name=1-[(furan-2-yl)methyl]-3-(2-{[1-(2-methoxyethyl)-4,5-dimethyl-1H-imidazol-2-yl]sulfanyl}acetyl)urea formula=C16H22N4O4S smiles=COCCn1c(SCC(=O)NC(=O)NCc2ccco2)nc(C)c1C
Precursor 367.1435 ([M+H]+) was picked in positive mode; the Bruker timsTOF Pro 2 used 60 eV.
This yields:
128.041 : 100 = C5H8N2S+ | 127.033 : 20 = C5H7N2S+ | 153.048 : 17 = C7H9N2S+ | 95.061 : 15 = C5H7N2+ | 155.065 : 11 = C7H11N2S+ | 153.103 : 6 = C8H13N2O+ | 185.075 : 5 = C8H13N2OS+ | 113.018 : 3 | 109.076 : 3 = C6H9N2+ | 123.093 : 2 = C7H11N2+
CCS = 190.2
